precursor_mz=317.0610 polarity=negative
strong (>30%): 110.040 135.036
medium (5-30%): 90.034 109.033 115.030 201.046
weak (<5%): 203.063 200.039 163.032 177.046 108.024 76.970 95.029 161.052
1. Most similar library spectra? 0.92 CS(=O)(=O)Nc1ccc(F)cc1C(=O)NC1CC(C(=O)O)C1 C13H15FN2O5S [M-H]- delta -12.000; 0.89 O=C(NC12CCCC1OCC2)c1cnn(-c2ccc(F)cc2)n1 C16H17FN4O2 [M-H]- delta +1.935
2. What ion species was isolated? [M-H]-
3. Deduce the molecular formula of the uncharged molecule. C12H15FN2O5S
4. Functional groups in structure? carboxylic acid; amide; aniline nitrogen; sulfonamide; benzene ring; aryl fluoride
5. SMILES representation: CS(=O)(=O)Nc1ccc(F)cc1C(=O)NCCCC(=O)O
6. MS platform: Bruker timsTOF Pro 2
7. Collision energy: 60 eV
8. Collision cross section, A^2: 163.1
